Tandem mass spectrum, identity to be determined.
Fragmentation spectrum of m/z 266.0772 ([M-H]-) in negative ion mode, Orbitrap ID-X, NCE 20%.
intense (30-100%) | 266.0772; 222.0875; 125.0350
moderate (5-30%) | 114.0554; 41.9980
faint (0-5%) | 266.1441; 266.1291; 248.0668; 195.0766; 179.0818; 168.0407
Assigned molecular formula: C11H13N3O5. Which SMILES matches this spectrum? C1CC(C(=O)O)N(C(=O)c2c[nH]c(=O)n(C)c2=O)C1.
